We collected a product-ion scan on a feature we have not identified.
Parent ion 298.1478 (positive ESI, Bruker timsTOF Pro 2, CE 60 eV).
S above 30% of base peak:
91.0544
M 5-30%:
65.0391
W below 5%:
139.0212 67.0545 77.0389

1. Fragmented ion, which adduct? [M+H]+
2. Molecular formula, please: C15H23NO3S
3. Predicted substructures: sulfone, secondary amine, benzene ring
4. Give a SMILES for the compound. Cc1ccc(S(=O)(=O)CC(C)NC2CCOCC2)cc1
5. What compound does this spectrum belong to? N-[1-(4-methylbenzenesulfonyl)propan-2-yl]oxan-4-amine
